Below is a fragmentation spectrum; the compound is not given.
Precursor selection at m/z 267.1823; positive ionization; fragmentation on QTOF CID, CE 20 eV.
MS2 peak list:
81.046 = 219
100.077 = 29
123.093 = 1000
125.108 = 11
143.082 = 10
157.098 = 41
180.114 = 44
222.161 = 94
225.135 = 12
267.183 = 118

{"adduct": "[M+H]+", "neutral_mass": "266.1743", "precursor_ion": "C13H23N4O2+", "fragments": "222.161 C12H20N3O+, 180.114 C9H14N3O+, 157.098 C7H13N2O2+, 123.093 C7H11N2+, 81.046 C4H5N2+", "neutral_losses": "CH3NO (formamide (or NH3 + CO)) to 222.161", "formula": "C13H22N4O2", "rdbe": "5", "groups": "amide, methoxy, tertiary amine, pyrrolidine, pyrazole", "smiles": "COC1CC(C(N)=O)N(Cc2ccnn2C(C)C)C1", "name": "(2S,4S)-4-methoxy-1-{[1-(propan-2-yl)-1H-pyrazol-5-yl]methyl}pyrrolidine-2-carboxamide"}
